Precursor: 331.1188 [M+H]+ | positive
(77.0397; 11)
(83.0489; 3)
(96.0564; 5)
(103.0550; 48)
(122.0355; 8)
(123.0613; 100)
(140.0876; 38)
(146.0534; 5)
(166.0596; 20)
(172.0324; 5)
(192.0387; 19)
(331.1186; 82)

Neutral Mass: 330.1104
Formula: C14H14F4N4O
Precursor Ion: C14H15F4N4O+
Fragments: 192.0387 C6H5F3N3O+; 166.0596 C5H7F3N3+; 122.0355 C5H4N3O+
Smiles: O=C(NCCc1cccc(F)c1)Nc1ccn(CC(F)(F)F)n1
Instrument: Bruker timsTOF Pro 2
Collision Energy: stepped 20/40/60 eV
